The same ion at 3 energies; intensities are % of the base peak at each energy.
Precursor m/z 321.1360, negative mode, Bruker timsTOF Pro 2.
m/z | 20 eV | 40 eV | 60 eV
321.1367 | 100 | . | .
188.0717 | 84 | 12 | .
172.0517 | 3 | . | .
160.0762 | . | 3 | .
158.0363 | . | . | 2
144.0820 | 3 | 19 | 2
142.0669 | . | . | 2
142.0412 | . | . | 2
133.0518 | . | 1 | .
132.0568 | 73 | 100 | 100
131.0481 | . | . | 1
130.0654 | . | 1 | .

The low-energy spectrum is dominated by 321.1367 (C18H17N4O2-), the high-energy spectrum by 132.0568 (C7H6N3-).
{"adduct": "[M-H]-", "fragments": "188.0717 C11H10NO2-; 144.0820 C10H10N-; 132.0568 C7H6N3-", "formula": "C18H18N4O2", "smiles": "Cc1ccc(C(=O)NCC(=O)Nc2nc3ccccc3[nH]2)cc1C"}
